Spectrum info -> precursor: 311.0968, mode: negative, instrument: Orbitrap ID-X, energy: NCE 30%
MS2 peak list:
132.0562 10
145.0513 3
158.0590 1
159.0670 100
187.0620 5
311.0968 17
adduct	[M-H]-
neutral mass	312.1045
formula	C16H16N4OS
smiles	CSc1ccc(C(O)CNc2ncnc3ncccc23)cc1
